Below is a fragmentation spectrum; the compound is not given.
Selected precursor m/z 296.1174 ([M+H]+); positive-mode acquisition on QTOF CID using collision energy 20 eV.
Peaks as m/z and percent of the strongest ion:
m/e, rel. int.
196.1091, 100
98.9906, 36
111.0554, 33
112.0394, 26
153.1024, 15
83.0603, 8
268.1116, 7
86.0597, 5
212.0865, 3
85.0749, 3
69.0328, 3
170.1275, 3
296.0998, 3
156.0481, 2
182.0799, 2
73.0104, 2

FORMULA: C12H17N5O2S
NAME: 4-methyl-N-{3-[3-(propan-2-yl)-1,2,4-oxadiazol-5-yl]propyl}-1,2,3-thiadiazole-5-carboxamide
SMILES: Cc1nnsc1C(=O)NCCCc1nc(C(C)C)no1
